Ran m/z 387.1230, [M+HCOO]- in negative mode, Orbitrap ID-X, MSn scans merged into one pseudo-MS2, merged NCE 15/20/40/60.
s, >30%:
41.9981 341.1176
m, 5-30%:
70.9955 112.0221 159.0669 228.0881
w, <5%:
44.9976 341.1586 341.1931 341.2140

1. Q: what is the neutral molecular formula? C16H18N6OS
2. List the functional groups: amide; thiazole; pyrimidine
3. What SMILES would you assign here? Cc1nc(C)c(C(=O)NCCNc2cc(-n3cccc3)ncn2)s1
